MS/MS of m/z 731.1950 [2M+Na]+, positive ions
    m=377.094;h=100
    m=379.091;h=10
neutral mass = 354.1038
formula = C19H18N2O3S
instrument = Bruker timsTOF Pro 2
collision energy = stepped 20/40/60 eV
ccs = 246.9
